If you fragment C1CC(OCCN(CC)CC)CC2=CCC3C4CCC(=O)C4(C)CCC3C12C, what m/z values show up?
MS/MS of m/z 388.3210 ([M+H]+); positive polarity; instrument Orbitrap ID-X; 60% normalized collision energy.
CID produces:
93.070 (810) C7H9+ / 95.085 (636) C7H11+ / 97.065 (949) C6H9O+ / 100.112 (999) C6H14N+ /
105.070 (610) C8H9+ / 119.086 (813) C9H11+ / 145.101 (599) C11H13+ / 147.117 (708) C11H15+
